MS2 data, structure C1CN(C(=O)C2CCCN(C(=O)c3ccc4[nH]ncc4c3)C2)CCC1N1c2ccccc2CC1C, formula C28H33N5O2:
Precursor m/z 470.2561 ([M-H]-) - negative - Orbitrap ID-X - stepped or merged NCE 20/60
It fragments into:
mz,intensity
116.0376,58
116.0500,22
117.0453,27
147.0558,33
172.0510,98
186.0666,76
186.1284,27
207.0929,63
212.0822,25
226.0979,999
254.0929,23
271.1194,26
283.1193,48
337.1665,203
380.1352,108
470.2589,398
